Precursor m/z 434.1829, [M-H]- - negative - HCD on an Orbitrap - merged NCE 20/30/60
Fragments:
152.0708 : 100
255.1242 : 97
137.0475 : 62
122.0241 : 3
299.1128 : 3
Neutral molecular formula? C23H25N5O4. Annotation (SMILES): COc1cc(NC(=O)Nc2cccc(-c3ccc(N4CCOCC4)nn3)c2)cc(OC)c1. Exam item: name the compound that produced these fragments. 3-(3,5-DIMETHOXYPHENYL)-1-{3-[6-(MORPHOLIN-4-YL)PYRIDAZIN-3-YL]PHENYL}UREA.
